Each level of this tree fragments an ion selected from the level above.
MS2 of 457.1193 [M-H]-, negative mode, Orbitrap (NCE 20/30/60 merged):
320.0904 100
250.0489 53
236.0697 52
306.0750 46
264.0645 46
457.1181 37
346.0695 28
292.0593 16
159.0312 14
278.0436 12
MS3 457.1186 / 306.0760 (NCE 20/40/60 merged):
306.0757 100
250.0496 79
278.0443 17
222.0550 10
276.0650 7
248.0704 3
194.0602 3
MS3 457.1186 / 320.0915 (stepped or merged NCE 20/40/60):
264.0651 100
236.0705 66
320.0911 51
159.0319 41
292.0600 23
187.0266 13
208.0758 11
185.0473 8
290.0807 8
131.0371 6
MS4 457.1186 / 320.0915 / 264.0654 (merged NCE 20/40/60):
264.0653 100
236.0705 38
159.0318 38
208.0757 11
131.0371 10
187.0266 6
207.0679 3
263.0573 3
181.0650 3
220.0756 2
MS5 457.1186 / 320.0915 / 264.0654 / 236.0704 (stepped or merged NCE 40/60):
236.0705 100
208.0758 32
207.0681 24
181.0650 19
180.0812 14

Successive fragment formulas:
C26H18FN2O5-, minus C8H6FNO gives C18H12NO4-
C26H18FN2O5-, minus C7H4FNO gives C19H14NO4-, minus C3H4O gives C16H10NO3-, minus CO gives C15H10NO2-
{"formula": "C26H19FN2O5", "smiles": "O=C(Cn1cc(C(=O)c2ccccc2)c(=O)c2cc3c(cc21)OCCO3)Nc1ccc(F)cc1"}
